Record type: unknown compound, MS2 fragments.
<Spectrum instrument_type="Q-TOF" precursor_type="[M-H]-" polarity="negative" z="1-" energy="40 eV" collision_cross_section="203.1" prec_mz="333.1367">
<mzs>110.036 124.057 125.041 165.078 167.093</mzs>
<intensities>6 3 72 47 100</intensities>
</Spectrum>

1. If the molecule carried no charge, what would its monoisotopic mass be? 334.1441
2. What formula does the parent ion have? C16H18FN4O3-
3. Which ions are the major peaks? 167.093 C7H11N4O-, 165.078 C7H9N4O-, 125.041 C7H6FO-
4. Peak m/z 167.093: C7H11N4O-
5. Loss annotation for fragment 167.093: C9H7FO2
6. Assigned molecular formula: C16H19FN4O3
7. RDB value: 9
8. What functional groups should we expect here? amide, benzene ring, piperidine, aryl fluoride
9. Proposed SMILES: Cc1ccc(F)c(OCC(=O)N2CCC(c3nc(=O)[nH][nH]3)CC2)c1
